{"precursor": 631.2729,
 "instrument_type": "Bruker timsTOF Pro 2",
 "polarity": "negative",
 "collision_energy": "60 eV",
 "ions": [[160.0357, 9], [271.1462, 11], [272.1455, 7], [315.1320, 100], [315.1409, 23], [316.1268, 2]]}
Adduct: [2M-H]-
Neutral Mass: 316.1399
Formula: C15H19F3N2O2
Fragments: 315.1320 C15H18F3N2O2-
Rdbe: 6
